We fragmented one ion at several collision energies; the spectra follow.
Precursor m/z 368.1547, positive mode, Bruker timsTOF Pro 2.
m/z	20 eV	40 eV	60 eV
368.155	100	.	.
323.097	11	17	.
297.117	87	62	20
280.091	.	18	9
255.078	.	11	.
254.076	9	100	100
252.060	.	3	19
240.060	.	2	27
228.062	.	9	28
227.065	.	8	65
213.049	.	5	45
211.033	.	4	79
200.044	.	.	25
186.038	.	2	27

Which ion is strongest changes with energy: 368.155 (C19H22N5OS+) at the low end, 254.076 (C14H12N3S+) at the high end.
Q: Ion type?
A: [M+H]+
Q: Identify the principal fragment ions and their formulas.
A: 323.097 C17H15N4OS+; 297.117 C16H17N4S+; 280.091 C16H14N3S+; 254.076 C14H12N3S+; 252.060 C14H10N3S+; 240.060 C13H10N3S+; 228.062 C12H10N3S+; 213.049 C12H9N2S+
Q: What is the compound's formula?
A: C19H21N5OS
Q: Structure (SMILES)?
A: CCNC(=O)N1CCN(c2ncnc3sc(-c4ccccc4)cc23)CC1
